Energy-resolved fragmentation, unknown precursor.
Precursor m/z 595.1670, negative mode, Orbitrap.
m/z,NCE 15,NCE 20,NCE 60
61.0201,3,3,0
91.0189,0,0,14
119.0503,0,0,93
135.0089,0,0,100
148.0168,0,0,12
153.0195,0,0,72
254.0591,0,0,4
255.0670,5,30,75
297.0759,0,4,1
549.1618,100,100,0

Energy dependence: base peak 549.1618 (C26H29O13-) at low CE -> 135.0089 (C7H3O3-) at high CE.
Question: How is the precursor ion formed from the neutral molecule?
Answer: [M+HCOO]-
Question: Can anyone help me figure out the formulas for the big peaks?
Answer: 549.1618 C26H29O13-; 255.0670 C15H11O4-; 153.0195 C7H5O4-; 135.0089 C7H3O3-; 119.0503 C8H7O-; 91.0189 C6H3O-
Question: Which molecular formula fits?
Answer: C26H30O13
Question: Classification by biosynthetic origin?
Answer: Shikimates and Phenylpropanoids; Flavonoids
Question: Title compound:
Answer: Isoliquiritin apioside
Question: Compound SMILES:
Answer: c1(O)cc(O)ccc1C(=O)C=Cc1ccc(OC2OC(CO)C(O)C(O)C2OC2OCC(O)(CO)C2O)cc1
Question: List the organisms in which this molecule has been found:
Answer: Glycyrrhiza uralensis, Glycyrrhiza inflata, among others
